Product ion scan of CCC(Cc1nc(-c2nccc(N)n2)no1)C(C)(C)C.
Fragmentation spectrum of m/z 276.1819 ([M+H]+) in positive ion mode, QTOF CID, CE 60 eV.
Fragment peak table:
94.040 100 C4H4N3+
121.051 70 C5H5N4+
137.046 51
136.062 23 C5H6N5+
67.029 12 C3H3N2+
119.036 7 C5H3N4+
120.020 7
